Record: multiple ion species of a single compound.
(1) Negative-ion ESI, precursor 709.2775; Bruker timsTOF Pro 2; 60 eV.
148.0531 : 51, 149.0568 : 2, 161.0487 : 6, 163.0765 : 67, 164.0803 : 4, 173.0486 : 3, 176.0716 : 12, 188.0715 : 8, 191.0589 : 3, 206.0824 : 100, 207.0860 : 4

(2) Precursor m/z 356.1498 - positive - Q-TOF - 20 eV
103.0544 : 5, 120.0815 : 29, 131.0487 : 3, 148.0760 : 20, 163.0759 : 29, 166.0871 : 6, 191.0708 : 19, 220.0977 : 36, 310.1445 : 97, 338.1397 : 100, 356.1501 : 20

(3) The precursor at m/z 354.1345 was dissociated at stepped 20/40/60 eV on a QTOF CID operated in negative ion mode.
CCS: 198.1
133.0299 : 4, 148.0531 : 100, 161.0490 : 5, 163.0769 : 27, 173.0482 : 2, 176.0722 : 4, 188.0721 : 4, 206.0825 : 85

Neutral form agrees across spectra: 355.1424 from 709.2775 as [2M-H]-; 355.1425 from 356.1498 as [M+H]+; 355.1418 from 354.1345 as [M-H]-.
Molecular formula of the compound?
C20H21NO5
Formula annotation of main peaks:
from the [M+H]+ precursor, 338.1397 C20H20NO4+, 310.1445 C19H20NO3+, 220.0977 C12H14NO3+, 163.0759 C10H11O2+, 120.0815 C8H10N+
Give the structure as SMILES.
COc1ccc2c(c1)CC(C(=O)NCC(C(=O)O)c1ccccc1)CO2
